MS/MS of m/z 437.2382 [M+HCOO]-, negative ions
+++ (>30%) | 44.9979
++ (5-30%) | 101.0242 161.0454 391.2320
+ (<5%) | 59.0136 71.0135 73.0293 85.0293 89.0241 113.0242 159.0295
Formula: C19H36O8
Fragments: 391.2320 C19H35O8-, 161.0454 C6H9O5-, 101.0242 C4H5O3-, 71.0135 C3H3O2-, 44.9979 CHO2-
Neutral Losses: CH2O2 (formic acid from the adduct) to 391.2320
Smiles: CC(O)CCC1C(COC2OC(CO)C(O)C(O)C2O)CC(O)CC1(C)C
Name: (5-Hydroxy-2-(3-hydroxybutyl)-3,3-dimethylcyclohexyl)methyl beta-D-glucopyranoside
Instrument: Orbitrap ID-X
Collision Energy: NCE 30%
